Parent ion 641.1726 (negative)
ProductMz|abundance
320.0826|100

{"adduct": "[2M-H]-", "neutral_mass": "321.0896", "formula": "C13H15N5O3S", "instrument": "Bruker timsTOF Pro 2", "collision_energy": "20 eV", "ccs": "231.4"}
